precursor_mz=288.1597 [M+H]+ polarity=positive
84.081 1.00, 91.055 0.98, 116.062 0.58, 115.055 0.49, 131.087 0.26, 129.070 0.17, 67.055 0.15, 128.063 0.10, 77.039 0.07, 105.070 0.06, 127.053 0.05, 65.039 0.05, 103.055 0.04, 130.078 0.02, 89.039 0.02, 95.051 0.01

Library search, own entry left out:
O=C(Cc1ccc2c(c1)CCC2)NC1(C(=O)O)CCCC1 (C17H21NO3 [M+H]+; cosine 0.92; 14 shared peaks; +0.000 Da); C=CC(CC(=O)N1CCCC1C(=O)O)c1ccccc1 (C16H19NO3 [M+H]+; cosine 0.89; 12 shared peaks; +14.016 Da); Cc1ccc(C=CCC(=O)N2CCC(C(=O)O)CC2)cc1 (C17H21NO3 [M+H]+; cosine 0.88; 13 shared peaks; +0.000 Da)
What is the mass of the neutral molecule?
287.1521
Candidate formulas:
C8H23FN5O3P (+0.6 ppm), C17H21NO3 (+1.0 ppm), C15H23F2NS (+1.7 ppm), C12H22ClN5O (+4.0 ppm), C12H21F4NO2 (+5.5 ppm); 16 CHNOPSFCl formulas within 10 ppm
Which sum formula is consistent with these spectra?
C17H21NO3
Fragment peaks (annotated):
131.087 C10H11+; 116.062 C9H8+; 115.055 C9H7+; 91.055 C7H7+; 84.081 C5H10N+
Substructure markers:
91.055 = benzyl/tropylium; 77.039 = phenyl
Suggested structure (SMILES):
O=C(Cc1cccc(C2CC2)c1)NC1(C(=O)O)CCCC1
Instrument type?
Bruker timsTOF Pro 2
Which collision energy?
60 eV
CCS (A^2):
166.0
